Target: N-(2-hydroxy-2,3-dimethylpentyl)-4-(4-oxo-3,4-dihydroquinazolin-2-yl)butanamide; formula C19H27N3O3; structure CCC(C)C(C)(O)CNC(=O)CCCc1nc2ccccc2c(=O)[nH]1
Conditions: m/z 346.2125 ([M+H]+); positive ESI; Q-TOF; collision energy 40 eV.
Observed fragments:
150.128:23|161.072:30|173.072:83|187.087:999|215.082:723
